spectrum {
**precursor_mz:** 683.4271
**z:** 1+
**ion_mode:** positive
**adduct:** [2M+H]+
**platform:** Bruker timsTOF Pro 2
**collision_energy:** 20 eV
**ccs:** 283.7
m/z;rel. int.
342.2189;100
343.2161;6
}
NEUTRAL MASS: 341.2103
FORMULA: C20H27N3O2
